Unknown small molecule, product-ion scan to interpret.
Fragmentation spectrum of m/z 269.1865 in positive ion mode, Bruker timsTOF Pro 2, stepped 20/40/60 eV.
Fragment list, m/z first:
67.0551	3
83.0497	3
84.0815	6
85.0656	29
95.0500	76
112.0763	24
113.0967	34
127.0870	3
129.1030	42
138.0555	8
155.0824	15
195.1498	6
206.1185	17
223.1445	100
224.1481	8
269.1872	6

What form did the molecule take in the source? [M+H]+
Molecular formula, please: C14H24N2O3
Which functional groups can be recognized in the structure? amide; pyrrolidine
Name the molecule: (3S,4S)-1-(1-ethoxycyclopentanecarbonyl)-4-methylpyrrolidine-3-carboxamide
SMILES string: CCOC1(C(=O)N2CC(C)C(C(N)=O)C2)CCCC1
